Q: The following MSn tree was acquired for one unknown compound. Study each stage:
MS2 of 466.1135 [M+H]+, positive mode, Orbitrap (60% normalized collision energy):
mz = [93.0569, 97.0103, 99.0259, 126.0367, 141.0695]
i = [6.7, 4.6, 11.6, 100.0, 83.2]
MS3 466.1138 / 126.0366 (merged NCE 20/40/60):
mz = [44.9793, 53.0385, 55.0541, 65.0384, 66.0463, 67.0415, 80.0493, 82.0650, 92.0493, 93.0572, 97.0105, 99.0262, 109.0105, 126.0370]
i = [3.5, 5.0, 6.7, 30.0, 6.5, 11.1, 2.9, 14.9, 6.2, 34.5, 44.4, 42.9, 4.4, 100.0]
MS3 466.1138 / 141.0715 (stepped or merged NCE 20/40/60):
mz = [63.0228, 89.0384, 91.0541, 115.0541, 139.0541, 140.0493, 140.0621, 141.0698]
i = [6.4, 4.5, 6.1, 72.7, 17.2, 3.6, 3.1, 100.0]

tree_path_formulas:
C25H24NO4S2+, minus C19H16O4S gives C6H8NS+
What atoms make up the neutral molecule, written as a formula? C25H23NO4S2
Translate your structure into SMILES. COc1ccc(S(=O)(=O)C(CNC(=O)Cc2cccc3ccccc23)c2cccs2)cc1
